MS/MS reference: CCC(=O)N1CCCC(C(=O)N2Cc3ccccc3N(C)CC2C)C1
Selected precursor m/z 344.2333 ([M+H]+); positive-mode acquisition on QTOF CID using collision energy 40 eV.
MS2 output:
Product m/z: 84.082,111.093,112.077,126.092,140.108,145.089,152.108,160.113,167.119,176.131,177.139,225.161
intensity: 42,31,84,13,28,34,18,100,44,25,20,31
assignment: C5H10N+,C6H11N2+,C6H10NO+,C7H12NO+,C8H14NO+,C10H11N+,C9H14NO+,C11H14N+,C9H15N2O+,C11H16N2+,C11H17N2+,C12H21N2O2+
CCS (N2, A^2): 176.2
